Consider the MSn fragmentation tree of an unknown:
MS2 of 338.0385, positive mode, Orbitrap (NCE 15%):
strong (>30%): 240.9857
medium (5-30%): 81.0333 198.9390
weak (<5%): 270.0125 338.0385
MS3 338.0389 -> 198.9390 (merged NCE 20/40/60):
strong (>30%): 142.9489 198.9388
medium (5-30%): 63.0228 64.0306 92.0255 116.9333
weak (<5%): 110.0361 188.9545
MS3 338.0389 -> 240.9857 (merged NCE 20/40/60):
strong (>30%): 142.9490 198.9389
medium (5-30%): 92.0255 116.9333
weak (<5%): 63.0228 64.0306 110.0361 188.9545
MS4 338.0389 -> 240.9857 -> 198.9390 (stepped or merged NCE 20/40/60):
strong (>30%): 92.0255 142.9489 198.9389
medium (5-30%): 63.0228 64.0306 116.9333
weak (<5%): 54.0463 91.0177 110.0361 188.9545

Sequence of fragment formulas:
C15H17BrNO3+ -(C8H13NO)-> C7H4BrO2+
C15H17BrNO3+ -(C5H7NO)-> C10H10BrO2+ -(C3H6)-> C7H4BrO2+
adduct: [M+H]+
formula: C15H16BrNO3
smiles: CC(C)Oc1ccc(C(=O)NCc2ccco2)cc1Br
name: 3-bromo-N-(2-furylmethyl)-4-isopropoxybenzamide
